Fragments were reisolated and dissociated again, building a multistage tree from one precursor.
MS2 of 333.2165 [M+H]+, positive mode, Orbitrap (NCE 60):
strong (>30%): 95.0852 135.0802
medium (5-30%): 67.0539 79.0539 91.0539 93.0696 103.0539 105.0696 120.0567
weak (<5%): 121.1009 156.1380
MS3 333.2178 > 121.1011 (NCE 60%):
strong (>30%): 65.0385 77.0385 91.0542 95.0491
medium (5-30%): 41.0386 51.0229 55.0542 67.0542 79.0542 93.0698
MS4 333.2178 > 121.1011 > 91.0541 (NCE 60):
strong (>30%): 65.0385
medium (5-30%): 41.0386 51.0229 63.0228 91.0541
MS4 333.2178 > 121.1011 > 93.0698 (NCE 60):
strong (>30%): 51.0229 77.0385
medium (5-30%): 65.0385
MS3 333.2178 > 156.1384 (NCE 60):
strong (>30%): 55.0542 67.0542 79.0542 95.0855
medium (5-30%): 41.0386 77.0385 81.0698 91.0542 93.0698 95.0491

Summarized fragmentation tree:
C19H29N2O3+ -(C10H16N2O3)-> C9H13+ -(C2H6)-> C7H7+
C19H29N2O3+ -(C10H16N2O3)-> C9H13+ -(C2H4)-> C7H9+
C19H29N2O3+ -(C10H11NO2)-> C9H18NO+
{"formula": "C19H28N2O3", "smiles": "COc1cc(CNC(=O)NC2CCCC23CCOCC3)ccc1C"}
